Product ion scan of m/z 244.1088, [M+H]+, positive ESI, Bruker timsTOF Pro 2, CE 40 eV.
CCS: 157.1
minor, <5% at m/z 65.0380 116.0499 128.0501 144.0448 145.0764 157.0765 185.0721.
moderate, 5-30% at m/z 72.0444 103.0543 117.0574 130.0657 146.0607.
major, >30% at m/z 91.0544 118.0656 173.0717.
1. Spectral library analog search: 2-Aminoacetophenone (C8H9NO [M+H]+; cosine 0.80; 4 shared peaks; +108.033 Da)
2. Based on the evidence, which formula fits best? C13H13N3O2
3. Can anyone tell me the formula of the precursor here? C13H14N3O2+
4. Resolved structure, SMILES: CNC(=O)Cn1cncc(-c2ccccc2)c1=O
